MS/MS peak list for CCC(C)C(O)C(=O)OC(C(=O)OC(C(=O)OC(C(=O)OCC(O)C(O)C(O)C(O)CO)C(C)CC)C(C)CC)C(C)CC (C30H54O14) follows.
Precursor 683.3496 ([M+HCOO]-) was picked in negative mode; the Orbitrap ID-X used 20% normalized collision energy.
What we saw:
moz = [131.0712, 181.0716, 245.1390, 359.2065, 473.2750]
ab = [64, 100, 17, 40, 13]
